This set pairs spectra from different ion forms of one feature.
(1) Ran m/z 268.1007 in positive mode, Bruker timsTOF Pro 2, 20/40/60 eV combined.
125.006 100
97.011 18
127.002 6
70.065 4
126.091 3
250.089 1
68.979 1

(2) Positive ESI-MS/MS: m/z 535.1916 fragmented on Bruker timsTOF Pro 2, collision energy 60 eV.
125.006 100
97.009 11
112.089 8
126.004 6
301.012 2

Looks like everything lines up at 267.0934 from 268.1007 as [M+H]+, 267.0922 from 535.1916 as [2M+H]+ neutral.
FORMULA: C13H17NO3S
FRAGMENTS: from the [M+H]+ precursor, 125.006 C6H5OS+; 97.011 C5H5S+; 70.065 C4H8N+
SMILES: C1CC1N(CC(C)C(=O)O)C(=O)c1cscc1C
